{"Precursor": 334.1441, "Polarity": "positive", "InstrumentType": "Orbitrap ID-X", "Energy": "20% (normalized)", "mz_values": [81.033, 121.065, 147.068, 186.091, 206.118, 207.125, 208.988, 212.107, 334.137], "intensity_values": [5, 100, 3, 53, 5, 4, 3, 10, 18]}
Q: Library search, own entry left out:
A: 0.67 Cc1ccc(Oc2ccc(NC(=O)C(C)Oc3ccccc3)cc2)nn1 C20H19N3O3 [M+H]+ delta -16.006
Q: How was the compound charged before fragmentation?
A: [M+H]+
Q: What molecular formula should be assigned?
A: C21H19NO3
Q: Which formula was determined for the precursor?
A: C21H20NO3+
Q: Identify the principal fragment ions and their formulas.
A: 212.107 C14H14NO+, 186.091 C12H12NO+, 121.065 C8H9O+
Q: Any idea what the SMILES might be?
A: CC(Oc1ccccc1)C(=O)Nc1ccccc1Oc1ccccc1
